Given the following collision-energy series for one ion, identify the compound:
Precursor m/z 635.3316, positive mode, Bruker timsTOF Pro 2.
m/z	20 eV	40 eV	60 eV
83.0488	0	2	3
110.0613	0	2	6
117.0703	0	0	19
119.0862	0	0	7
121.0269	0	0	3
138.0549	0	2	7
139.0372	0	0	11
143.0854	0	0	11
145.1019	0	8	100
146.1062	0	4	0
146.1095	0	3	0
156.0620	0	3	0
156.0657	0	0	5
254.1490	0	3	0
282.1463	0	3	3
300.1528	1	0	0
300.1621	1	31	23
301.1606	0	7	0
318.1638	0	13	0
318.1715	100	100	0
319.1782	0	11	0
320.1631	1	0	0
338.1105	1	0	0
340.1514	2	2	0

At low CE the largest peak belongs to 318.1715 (C18H24NO4+); by high CE, 145.1019 (C11H13+) is largest.
ADDUCT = [2M+H]+
FORMULA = C18H23NO4
SMILES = CC1(c2ccccc2)CC(NC(=O)C2=CC(O)C(O)C(O)C2)C1
